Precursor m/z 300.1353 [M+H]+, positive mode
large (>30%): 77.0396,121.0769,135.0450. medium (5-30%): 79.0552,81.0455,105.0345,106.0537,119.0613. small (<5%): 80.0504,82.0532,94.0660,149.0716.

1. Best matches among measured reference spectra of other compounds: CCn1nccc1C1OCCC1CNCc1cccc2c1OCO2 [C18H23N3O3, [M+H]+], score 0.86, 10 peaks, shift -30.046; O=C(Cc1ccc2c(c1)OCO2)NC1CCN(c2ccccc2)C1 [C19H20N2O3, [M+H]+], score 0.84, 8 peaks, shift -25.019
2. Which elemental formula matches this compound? C16H17N3O3
3. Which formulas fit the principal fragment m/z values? 135.0450 C8H7O2+, 121.0769 C7H9N2+, 77.0396 C6H5+
4. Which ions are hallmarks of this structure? 77.0396 = phenyl
5. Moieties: amide; benzene ring; imidazole
6. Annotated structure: O=C(NCc1cccc2c1OCO2)C1CCn2ccnc2C1
7. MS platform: Bruker timsTOF Pro 2
8. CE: 60 eV
9. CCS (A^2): 169.5
